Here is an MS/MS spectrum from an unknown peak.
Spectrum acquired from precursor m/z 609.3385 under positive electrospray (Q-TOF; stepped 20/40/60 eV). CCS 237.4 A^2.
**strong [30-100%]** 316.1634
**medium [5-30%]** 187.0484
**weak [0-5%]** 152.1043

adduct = [2M+Na]+
neutral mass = 293.1739
fragments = 316.1634 C15H23N3NaO3+; 187.0484 C8H8N2NaO2+; 152.1043 C7H15NNaO+
formula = C15H23N3O3
groups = urea, pyridine
smiles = CCC(NC(=O)Nc1c(C)ccn(C)c1=O)C1CCCO1
